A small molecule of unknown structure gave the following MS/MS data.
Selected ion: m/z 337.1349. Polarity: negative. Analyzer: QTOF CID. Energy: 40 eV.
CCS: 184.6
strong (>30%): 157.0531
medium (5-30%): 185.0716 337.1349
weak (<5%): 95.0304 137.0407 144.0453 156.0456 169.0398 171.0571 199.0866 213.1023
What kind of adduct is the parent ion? [M-H]-
Neutral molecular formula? C20H19FN2O2
Canonical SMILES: O=c1[nH]c2ccccc2cc1CN1CCOC(c2ccccc2F)C1
